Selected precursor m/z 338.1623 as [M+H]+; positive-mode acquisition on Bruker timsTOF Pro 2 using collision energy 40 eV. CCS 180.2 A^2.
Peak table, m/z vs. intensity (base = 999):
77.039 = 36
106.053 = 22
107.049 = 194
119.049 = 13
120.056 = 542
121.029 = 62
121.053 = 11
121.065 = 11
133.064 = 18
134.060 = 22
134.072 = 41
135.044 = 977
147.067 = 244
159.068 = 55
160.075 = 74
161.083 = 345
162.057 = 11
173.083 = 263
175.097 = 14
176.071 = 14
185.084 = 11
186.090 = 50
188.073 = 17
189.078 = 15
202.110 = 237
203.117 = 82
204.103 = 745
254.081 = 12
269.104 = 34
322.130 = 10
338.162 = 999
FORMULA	C18H19N5O2
FRAGMENTS	204.103 C12H14NO2+, 202.110 C10H12N5+, 173.083 C9H9N4+, 161.083 C8H9N4+, 147.067 C7H7N4+, 135.044 C8H7O2+, 120.056 C6H6N3+, 107.049 C7H7O+
DIAGNOSTIC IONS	135.044 = methylenedioxybenzyl or methoxybenzoyl
RDBE	12
SMILES	COc1cccc(C(=O)N2CCN(c3ccc4nccn4n3)CC2)c1
